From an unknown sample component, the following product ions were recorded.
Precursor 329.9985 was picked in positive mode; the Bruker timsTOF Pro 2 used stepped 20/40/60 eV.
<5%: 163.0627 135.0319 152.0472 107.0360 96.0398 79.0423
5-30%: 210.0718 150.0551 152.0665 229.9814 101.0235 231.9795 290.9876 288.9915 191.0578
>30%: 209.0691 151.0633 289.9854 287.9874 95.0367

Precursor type [M+H]+; M(neutral) = 329.9985 - 1.0073 = 328.9912 Da.
Allowing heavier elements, C12H12BrNO5 fits at +4.1 ppm (RDBE 7).
The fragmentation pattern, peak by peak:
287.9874 C10H11BrNO4+, loss of ketene (C2H2O)
229.9814 C8H9BrNO2+, loss of C4H4O3
209.0691 C10H11NO4+, loss of C2H2BrO
191.0578 C10H9NO3+, loss of C2H4BrO2
151.0633 C8H9NO2+, loss of C4H4BrO3
150.0551 C8H8NO2+, loss of C4H5BrO3
101.0235 C4H5O3+, loss of C8H8BrNO2
Q: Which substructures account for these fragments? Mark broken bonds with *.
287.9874 *OCC(=O)Nc1cc2c(cc1Br)OCCO2
229.9814 *Nc1cc2c(cc1Br)OCCO2
209.0691 *OCC(=O)Nc1cc2c(cc1*)OCCO2
191.0578 *CC(=O)Nc1cc2c(cc1*)OCCO2
We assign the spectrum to [(7-bromo-2,3-dihydro-1,4-benzodioxin-6-yl)carbamoyl]methyl acetate, formula C12H12BrNO5, SMILES CC(=O)OCC(=O)Nc1cc2c(cc1Br)OCCO2.
